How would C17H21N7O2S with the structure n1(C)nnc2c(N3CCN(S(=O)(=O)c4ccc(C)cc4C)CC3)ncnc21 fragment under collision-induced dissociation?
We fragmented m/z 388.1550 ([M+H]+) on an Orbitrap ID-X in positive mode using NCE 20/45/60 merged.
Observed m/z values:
68.049 11 C4H6N+
69.057 7 C4H7N+
79.054 6
103.054 3 C8H7+
105.070 33 C8H9+
108.043 2
123.066 2
123.080 12
133.076 11
149.082 3
151.073 33 C5H7N6+
164.080 4 C6H8N6+
169.032 3 C8H9O2S+
218.115 6 C9H12N7+
388.155 100 C17H22N7O2S+
